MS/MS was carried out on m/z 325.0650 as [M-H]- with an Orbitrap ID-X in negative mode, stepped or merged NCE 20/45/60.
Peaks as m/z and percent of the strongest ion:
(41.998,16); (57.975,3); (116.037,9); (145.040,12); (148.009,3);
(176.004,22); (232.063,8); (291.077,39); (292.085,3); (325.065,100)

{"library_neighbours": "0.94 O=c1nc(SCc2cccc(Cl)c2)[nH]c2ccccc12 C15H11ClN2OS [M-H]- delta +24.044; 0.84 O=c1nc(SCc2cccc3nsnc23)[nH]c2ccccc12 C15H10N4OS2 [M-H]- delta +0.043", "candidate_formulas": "C9H15F5N2O3S (-0.2 ppm), C17H14N2O3S (-0.7 ppm), C14H12F2N2O5 (+2.6 ppm); 43 CHNOPSFCl formulas within 5 ppm", "formula": "C17H14N2O3S", "fragments": "176.004 C8H4N2OS-; 148.009 C7H4N2S-; 145.040 C8H5N2O-; 116.037 C7H4N2-; 41.998 CNO-", "smiles": "COC(=O)c1ccc(CSc2nc(=O)c3ccccc3[nH]2)cc1"}
